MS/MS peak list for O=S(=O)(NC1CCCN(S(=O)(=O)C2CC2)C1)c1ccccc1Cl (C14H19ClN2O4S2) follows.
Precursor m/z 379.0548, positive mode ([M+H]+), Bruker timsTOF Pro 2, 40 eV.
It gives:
[82.0656, 14] <C5H8N+>
[83.0739, 4] <C5H9N+>
[84.0814, 18] <C5H10N+>
[96.0818, 9]
[105.0011, 26] <C3H5O2S+>
[124.1126, 39]
[134.0275, 100] <C4H8NO2S+>
[188.0743, 37] <C8H14NO2S+>
Ion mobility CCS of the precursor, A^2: 175.8
